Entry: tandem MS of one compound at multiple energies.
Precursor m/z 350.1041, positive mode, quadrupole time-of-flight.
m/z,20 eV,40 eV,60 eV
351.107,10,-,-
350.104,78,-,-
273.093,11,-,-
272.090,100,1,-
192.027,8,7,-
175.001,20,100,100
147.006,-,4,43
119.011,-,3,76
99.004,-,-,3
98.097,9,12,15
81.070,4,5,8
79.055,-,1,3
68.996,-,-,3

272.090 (C13H13F3NO2+) dominates at low energy and 175.001 (C7H2F3O2+) at high energy.
1. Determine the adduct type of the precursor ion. [M+H]+
2. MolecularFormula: C15H18F3NO3S
3. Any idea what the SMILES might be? CCS(=O)C1CCCCC1NC(=O)c1cc(F)c(F)c(O)c1F
